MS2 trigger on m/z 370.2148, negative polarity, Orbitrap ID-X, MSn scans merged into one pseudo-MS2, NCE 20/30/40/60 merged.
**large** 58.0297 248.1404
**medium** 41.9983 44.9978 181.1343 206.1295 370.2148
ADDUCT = [M-H]-
CANDIDATE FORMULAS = C11H30FN9O2S (-1.7 ppm), C13H31ClFN7O2 (+2.4 ppm), C12H34N7O2PS (-3.1 ppm), C21H29N3O3 (+3.2 ppm); 23 CHNOPSFCl formulas within 5 ppm
FORMULA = C21H29N3O3
FRAGMENTS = 248.1404 C13H18N3O2-; 206.1295 C11H16N3O-; 181.1343 C10H17N2O-; 58.0297 C2H4NO-; 41.9983 CNO-
DIAGNOSTIC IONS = 41.9983 = cyanate
GROUPS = amide, secondary amine, benzene ring, piperidine
SMILES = CC(=O)NCC12CC(C(=O)NCCc3ccccc3)(C1)C1(CCNCC1)O2
